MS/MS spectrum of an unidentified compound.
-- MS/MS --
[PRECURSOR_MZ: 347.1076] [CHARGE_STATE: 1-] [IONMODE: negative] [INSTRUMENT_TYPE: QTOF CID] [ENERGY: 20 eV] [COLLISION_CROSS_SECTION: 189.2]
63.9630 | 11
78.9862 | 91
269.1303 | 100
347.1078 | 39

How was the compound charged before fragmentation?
[M-H]-
Composition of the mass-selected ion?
C17H19N2O4S-
Interpret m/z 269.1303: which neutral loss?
CH2O2S
Which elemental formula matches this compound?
C17H20N2O4S
Index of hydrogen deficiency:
9
Groups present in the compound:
amide; sulfonamide; benzene ring
Annotation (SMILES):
CN(CC(=O)NCc1ccc(Oc2ccccc2)cc1)S(C)(=O)=O
